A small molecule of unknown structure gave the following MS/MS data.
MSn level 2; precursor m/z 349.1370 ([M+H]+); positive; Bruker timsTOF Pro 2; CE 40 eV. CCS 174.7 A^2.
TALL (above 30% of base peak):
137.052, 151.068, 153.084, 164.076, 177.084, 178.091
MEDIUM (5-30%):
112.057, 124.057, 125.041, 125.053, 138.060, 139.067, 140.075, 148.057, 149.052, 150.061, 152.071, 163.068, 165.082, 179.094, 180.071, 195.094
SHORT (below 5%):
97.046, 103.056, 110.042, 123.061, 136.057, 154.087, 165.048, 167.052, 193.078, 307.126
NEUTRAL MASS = 348.1285
PRECURSOR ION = C18H19F2N2O3+
FRAGMENTS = 307.126 C16H17F2N2O2+; 139.067 C7H8FN2+
FORMULA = C18H18F2N2O3
RDBE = 10
GROUPS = lactam, alcohol, aniline nitrogen, benzene ring, aryl fluoride
SMILES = O=C1CCN(CC(O)COc2ccccc2F)c2ccc(F)cc2N1
